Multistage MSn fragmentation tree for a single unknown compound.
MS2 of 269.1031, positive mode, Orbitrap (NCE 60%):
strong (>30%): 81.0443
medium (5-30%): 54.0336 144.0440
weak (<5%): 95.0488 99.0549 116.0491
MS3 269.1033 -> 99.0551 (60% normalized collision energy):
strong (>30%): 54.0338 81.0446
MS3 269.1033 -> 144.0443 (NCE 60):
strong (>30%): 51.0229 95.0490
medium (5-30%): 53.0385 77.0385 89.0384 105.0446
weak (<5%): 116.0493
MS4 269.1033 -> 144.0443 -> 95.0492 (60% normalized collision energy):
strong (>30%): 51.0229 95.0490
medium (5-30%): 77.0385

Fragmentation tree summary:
C14H13N4O2+ -(C10H6N2O)-> C4H7N2O+
C14H13N4O2+ -(C5H7N3O)-> C9H6NO+
Q: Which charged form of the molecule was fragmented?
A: [M+H]+
Q: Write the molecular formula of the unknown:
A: C14H12N4O2
Q: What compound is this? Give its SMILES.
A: O=C(NCc1cnc[nH]1)c1cc(-c2ccccc2)no1
